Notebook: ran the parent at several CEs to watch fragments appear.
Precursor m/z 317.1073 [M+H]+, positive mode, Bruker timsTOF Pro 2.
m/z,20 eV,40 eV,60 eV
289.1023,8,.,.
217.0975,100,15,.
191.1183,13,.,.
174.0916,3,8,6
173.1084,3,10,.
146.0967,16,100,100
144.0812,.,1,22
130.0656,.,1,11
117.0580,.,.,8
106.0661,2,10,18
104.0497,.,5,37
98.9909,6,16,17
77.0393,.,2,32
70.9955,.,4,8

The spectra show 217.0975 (C12H13N2O2+) as the strongest signal at low energy, with 146.0967 (C10H12N+) taking its place at high energy.
Fragment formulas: 217.0975 C12H13N2O2+, 191.1183 C11H15N2O+, 146.0967 C10H12N+, 144.0812 C10H10N+, 130.0656 C9H8N+, 106.0661 C7H8N+, 104.0497 C7H6N+, 77.0393 C6H5+. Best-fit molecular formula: C15H16N4O2S. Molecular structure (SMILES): Cc1nnsc1C(=O)NC1CCCN(c2ccccc2)C1=O.
